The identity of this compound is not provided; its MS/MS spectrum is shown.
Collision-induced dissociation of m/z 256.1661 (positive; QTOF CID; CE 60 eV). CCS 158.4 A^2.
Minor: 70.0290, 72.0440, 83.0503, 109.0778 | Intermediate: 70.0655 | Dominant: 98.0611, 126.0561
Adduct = [M+H]+
Precursor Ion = C12H22N3O3+
Fragments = 126.0561 C6H8NO2+; 98.0611 C5H8NO+; 70.0655 C4H8N+
Diagnostic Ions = 70.0655 = pyrrolinium (proline/pyrrolidine immonium)
Formula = C12H21N3O3
Smiles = CC(C)NC(=O)CN(C)CCN1C(=O)CCC1=O
Name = 2-{[2-(2,5-dioxopyrrolidin-1-yl)ethyl](methyl)amino}-N-(propan-2-yl)acetamide
